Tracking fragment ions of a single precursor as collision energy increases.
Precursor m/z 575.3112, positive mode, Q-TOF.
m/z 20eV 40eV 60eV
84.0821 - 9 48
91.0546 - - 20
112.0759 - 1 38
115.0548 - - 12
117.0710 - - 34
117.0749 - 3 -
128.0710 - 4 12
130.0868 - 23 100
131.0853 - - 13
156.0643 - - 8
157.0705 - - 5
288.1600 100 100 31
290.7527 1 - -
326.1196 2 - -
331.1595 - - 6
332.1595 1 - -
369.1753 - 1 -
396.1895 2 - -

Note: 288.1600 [C17H22NO3+] is the top peak at low CE, replaced by 130.0868 [C6H12NO2+] once the energy is high.
Q: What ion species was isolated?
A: [2M+H]+
Q: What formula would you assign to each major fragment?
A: 288.1600 C17H22NO3+, 131.0853 C10H11+, 130.0868 C6H12NO2+, 128.0710 C6H10NO2+, 117.0710 C9H9+, 115.0548 C9H7+, 112.0759 C6H10NO+, 91.0546 C7H7+
Q: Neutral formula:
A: C17H21NO3
Q: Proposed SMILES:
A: CC1(C(=O)O)CCN(C(=O)CCC=Cc2ccccc2)C1
Q: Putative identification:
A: 3-methyl-1-(5-phenylpent-4-enoyl)pyrrolidine-3-carboxylic acid
